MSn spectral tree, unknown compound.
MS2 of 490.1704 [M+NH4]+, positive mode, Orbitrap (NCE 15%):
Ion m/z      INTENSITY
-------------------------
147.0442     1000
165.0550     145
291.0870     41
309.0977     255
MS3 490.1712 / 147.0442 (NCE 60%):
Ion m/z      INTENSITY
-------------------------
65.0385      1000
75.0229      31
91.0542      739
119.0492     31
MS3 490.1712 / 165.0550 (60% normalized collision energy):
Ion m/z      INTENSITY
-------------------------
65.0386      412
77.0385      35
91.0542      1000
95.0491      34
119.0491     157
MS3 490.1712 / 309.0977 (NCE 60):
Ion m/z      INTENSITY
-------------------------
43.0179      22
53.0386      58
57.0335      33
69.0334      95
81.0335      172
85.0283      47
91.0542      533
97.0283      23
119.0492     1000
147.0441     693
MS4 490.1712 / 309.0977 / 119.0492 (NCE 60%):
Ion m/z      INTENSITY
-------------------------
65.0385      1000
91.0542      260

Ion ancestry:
C24H28NO10+, minus C15H21NO8 gives C9H7O2+
C24H28NO10+, minus C15H19NO7 gives C9H9O3+
C24H28NO10+, minus C9H11NO3 gives C15H17O7+, minus C7H10O6 gives C8H7O+
Assigned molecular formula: C24H24O10. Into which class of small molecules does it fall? Fatty Acyls / Fatty acyl glycosides. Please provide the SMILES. O=C(C=Cc1ccc(O)cc1)OCC1OC(OC(=Cc2ccccc2)C(=O)O)C(O)C(O)C1O.
